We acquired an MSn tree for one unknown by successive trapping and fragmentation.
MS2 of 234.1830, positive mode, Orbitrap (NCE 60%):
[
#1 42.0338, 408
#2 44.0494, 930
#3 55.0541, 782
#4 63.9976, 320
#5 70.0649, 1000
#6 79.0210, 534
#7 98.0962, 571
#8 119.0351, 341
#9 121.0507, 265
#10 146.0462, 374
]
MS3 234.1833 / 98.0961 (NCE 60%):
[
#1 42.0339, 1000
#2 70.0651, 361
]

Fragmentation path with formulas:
C13H25NNaO+, minus C7H13NaO gives C6H12N+
adduct: [M+Na]+
formula: C13H25NO
class: Lipids and lipid-like molecules > Prenol lipids > Monoterpenoids
name: Ethyl menthane carboxamide
smiles: C(C)NC(=O)C1CC(C)CCC1C(C)C
